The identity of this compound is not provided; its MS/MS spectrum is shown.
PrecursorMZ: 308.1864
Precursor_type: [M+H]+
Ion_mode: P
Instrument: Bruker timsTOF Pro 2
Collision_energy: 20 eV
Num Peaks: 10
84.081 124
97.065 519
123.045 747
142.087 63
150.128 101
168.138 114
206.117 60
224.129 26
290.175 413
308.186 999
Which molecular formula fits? C17H25NO4. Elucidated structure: CCc1occc1C(=O)N1CC(C)(C)OC2(CCCOC2)C1.
